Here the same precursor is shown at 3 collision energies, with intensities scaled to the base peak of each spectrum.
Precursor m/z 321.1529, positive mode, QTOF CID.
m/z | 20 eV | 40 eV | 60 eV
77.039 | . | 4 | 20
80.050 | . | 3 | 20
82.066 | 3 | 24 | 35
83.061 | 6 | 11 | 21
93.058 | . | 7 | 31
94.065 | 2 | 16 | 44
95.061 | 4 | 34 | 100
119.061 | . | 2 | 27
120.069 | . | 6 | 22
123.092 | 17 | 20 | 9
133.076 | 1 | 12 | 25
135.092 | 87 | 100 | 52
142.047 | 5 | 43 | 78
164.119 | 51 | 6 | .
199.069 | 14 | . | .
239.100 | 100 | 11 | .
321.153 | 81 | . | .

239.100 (C12H13F2N2O+) dominates at low energy and 95.061 (C5H7N2+) at high energy.
Precursor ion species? [M+H]+
Fragment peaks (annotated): 239.100 C12H13F2N2O+; 199.069 C9H9F2N2O+; 142.047 C7H6F2N+; 135.092 C8H11N2+; 133.076 C8H9N2+; 123.092 C7H11N2+; 120.069 C7H8N2+; 95.061 C5H7N2+
Molecular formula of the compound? C16H18F2N4O
Which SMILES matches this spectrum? Cn1nccc1C1CCCN1CC(=O)Nc1ccc(F)c(F)c1
